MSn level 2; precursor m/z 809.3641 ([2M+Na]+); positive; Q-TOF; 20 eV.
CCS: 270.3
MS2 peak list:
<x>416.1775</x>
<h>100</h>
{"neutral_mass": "393.1875", "formula": "C23H27N3OS", "fragments": "416.1775 C23H27N3NaOS+", "rdbe": "12", "smiles": "C1CN(C(C)Cc2nc3ccccc3s2)CCCN1C(=O)c1cccc(C)c1", "name": "2-{2-[4-(3-methylbenzoyl)-1,4-diazepan-1-yl]propyl}-1,3-benzothiazole"}
